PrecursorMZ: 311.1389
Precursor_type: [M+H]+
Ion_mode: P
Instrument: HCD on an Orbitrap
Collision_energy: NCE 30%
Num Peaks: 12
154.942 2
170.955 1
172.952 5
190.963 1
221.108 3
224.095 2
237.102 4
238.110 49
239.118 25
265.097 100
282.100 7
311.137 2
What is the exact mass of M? 310.1317. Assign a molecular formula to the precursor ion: C18H19N2O3+. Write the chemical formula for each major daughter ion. 282.100 C16H14N2O3+; 265.097 C16H13N2O2+; 239.118 C15H15N2O+; 238.110 C15H14N2O+; 237.102 C15H13N2O+. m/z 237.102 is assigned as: C15H13N2O+. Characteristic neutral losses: C2H6O (ethanol) to 265.097, C3H6O2 (C3H6O2 (methyl acetate or propionic acid)) to 237.102. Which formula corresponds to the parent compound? C18H18N2O3. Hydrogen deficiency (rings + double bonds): 11. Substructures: ester, lactam, benzene ring. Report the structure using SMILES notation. CCOC(=O)c1c(C)[nH]c(C=C2C(=O)Nc3ccccc32)c1C. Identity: VEGF Receptor 2 Kinase Inhibitor I.
